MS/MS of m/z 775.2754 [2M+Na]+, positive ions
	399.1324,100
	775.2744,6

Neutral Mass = 376.1423
Formula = C22H20N2O4
Precursor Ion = C44H40N4NaO8+
Fragments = 399.1324 C22H20N2NaO4+
Rdbe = 14
Instrument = Bruker timsTOF Pro 2
Collision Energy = 20 eV
Ccs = 277.3
